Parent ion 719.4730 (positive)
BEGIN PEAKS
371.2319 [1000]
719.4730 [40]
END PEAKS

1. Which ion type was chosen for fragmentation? [2M+Na]+
2. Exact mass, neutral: 348.2413
3. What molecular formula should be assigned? C20H32N2O3
4. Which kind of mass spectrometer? Bruker timsTOF Pro 2
5. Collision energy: stepped 20/40/60 eV
6. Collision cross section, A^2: 271.2
